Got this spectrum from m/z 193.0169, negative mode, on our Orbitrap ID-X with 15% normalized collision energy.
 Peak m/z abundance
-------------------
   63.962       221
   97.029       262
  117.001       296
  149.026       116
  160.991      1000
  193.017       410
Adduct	[M-H]-
Candidate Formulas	C7H3FN4O2 (+0.9 ppm), C8H7N2O2P (-1.7 ppm), C7H11FOS2 (+3.3 ppm), C6H10O5S (-3.7 ppm); 5 CHNOPSFCl formulas within 5 ppm
Formula	C6H10O5S
Smiles	COC1(C(=O)O)CCS(=O)(=O)C1
